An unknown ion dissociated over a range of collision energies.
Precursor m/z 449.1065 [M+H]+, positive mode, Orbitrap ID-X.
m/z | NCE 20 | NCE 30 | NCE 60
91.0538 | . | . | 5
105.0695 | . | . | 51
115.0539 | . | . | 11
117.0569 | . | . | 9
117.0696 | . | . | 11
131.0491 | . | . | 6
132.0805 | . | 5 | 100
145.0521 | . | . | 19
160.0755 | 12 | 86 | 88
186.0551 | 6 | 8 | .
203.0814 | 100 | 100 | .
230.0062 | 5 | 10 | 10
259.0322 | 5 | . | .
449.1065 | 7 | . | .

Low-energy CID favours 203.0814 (C11H11N2O2+), whereas high-energy CID favours 132.0805 (C9H10N+).
{"formula": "C20H15F3N4O5", "smiles": "CC1(c2ccc(CNC(=O)c3cc4c(C(F)(F)F)cc(=O)[nH]c4o3)cc2)NC(=O)NC1=O"}
